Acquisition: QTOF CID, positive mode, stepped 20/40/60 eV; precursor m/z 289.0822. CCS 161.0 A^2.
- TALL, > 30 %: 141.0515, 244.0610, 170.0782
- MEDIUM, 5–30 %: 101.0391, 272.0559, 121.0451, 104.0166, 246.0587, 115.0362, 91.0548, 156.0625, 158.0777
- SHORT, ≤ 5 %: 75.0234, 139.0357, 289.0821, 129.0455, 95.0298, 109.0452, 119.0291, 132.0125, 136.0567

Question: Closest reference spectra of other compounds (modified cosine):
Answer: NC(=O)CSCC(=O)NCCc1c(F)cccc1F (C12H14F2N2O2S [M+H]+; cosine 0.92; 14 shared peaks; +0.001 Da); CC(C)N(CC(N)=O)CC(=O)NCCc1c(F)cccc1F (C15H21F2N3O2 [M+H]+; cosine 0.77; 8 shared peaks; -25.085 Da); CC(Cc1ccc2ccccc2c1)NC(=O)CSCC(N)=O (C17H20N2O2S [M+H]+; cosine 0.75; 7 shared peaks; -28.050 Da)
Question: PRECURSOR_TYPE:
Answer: [M+H]+
Question: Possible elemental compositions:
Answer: C20H10F2 (-0.5 ppm), C10H8F4N6 (+0.9 ppm), C12H14F2N2O2S (+1.8 ppm), C11H13FN2O6 (-2.9 ppm), C10H19F2O3PS (-3.9 ppm); 46 CHNOPSFCl formulas within 10 ppm
Question: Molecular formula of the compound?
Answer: C12H14F2N2O2S
Question: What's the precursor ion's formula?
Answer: C12H15F2N2O2S+
Question: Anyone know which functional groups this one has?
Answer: amide; thioether; benzene ring; aryl fluoride
Question: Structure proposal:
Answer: NC(=O)CSCC(=O)NCCc1cccc(F)c1F
